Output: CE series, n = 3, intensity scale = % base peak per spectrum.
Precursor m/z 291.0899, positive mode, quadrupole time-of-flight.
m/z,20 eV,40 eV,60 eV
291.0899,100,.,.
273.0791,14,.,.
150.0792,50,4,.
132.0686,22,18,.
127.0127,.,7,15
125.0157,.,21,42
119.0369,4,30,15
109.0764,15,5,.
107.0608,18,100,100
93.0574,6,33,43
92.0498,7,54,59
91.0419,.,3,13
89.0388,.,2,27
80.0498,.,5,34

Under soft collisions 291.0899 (C15H16ClN2O2+) leads; under hard collisions 107.0608 (C6H7N2+) leads.
ADDUCT: [M+H]+
FRAGMENTS: 273.0791 C15H14ClN2O+; 150.0792 C8H10N2O+; 132.0686 C8H8N2+; 125.0157 C7H6Cl+; 109.0764 C6H9N2+; 107.0608 C6H7N2+; 93.0574 C6H7N+; 92.0498 C6H6N+
FORMULA: C15H15ClN2O2
SMILES: Cc1cc(Cl)ccc1OCC(=O)NCc1ccccn1
